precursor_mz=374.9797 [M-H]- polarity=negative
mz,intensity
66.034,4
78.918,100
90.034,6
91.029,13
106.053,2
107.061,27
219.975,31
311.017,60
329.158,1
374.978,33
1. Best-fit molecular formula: C16H13BrN2O2S
2. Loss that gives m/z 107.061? C10H5BrO2S
3. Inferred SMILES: Cc1cccc(NS(=O)(=O)c2ccc(Br)c3ccccc23)n1
4. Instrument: Orbitrap ID-X
5. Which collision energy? merged NCE 20/30/60
